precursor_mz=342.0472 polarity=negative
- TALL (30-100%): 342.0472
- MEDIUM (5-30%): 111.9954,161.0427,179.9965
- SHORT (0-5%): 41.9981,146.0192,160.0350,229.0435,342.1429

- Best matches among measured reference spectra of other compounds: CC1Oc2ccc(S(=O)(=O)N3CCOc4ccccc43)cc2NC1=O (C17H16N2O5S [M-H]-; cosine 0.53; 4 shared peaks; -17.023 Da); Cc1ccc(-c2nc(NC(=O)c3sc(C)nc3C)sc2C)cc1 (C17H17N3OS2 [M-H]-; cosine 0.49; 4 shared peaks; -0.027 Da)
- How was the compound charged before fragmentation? [M-H]-
- MONOISOTOPIC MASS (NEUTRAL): 343.0546
- Which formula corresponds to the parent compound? C17H14ClN3OS
- Canonical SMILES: Cc1ccc(-c2csc(NC(=O)c3cccnc3Cl)n2)c(C)c1
- Best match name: 2-chloro-N-[4-(2,4-dimethylphenyl)-1,3-thiazol-2-yl]pyridine-3-carboxamide
- Which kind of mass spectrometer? Orbitrap ID-X, MSn scans merged into one pseudo-MS2
- Collision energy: stepped or merged NCE 20/30/40/60
